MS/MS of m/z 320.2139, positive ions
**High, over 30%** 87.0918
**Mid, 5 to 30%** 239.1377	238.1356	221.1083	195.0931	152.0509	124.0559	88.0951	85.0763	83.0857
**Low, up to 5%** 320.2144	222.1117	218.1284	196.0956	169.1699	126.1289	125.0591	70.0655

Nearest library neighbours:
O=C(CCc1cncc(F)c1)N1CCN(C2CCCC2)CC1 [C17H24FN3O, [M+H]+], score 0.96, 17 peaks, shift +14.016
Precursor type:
[M+H]+
Neutral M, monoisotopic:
319.2060
Candidate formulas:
C20H30ClN (-0.2 ppm), C18H26FN3O (+2.0 ppm), C8H24F3N9O (+3.2 ppm), C21H25N3 (+5.6 ppm), C15H30FN3OS (-8.6 ppm); 13 CHNOPSFCl formulas within 10 ppm
Which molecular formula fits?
C18H26FN3O
SMILES:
C1CCCCC1N1CCN(C(=O)CCc2cncc(F)c2)CC1
Which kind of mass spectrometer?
Bruker timsTOF Pro 2
Collision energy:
40 eV
Collision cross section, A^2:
171.9
